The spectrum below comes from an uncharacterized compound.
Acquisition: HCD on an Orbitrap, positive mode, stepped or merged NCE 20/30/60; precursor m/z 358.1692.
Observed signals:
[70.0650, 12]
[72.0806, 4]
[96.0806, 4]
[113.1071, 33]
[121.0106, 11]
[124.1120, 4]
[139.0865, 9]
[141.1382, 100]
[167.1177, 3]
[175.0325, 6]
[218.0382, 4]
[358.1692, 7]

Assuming [M+H]+, subtracting the adduct gives 358.1692 - 1.0073 = 357.1619 Da for the neutral.
Exam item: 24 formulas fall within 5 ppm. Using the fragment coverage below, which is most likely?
C18H23N5OS -1.1 ppm, 100%
C12H22F3N5O4 -1.3 ppm, 94%
C13H26F2N3O4P -2.7 ppm, 94%
C15H24FN5O2S -4.3 ppm, 98%
Coverage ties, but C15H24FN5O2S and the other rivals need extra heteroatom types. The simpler C18H23N5OS is right (-1.1 ppm; RDBE 10).
Proposed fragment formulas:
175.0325 C9H7N2S+, loss of C9H17N3O
141.1382 C8H17N2+, loss of C10H7N3OS
139.0865 C7H11N2O+, loss of C11H13N3S
113.1071 C6H13N2+, loss of C12H11N3OS
70.0650 C4H8N+, loss of C14H16N4OS; pyrrolinium (proline/pyrrolidine immonium)
Which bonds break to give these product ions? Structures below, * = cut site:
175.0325 *Cc1nnc(-c2ccccc2)s1
141.1382 *N1CCC(N2CCCC2)C1
70.0650 *N1CCCC1
Best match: O=C(NCc1nnc(-c2ccccc2)s1)N1CCC(N2CCCC2)C1 [C18H23N5OS]
WARNING: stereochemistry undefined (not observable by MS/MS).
